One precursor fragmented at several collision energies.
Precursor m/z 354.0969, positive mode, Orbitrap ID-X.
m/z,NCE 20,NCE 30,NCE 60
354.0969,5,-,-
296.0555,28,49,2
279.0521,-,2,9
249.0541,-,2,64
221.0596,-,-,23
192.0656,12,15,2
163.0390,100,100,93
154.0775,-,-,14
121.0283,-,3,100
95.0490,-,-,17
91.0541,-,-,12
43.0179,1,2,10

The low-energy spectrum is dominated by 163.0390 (C9H7O3+), the high-energy spectrum by 121.0283 (C7H5O2+).
Which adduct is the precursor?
[M+H]+
Assign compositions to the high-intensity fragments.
296.0555 C16H10NO5+; 249.0541 C16H9O3+; 221.0596 C15H9O2+; 192.0656 C10H10NO3+; 163.0390 C9H7O3+; 121.0283 C7H5O2+; 91.0541 C7H7+; 43.0179 C2H3O+
What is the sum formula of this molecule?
C19H15NO6
Which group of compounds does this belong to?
Phenylpropanoids and polyketides > Coumarins and derivatives > Hydroxycoumarins
Proposed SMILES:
CC(=O)CC(c1ccc([N+](=O)[O-])cc1)c1c(O)c2ccccc2oc1=O
Putative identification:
Acenocoumarol
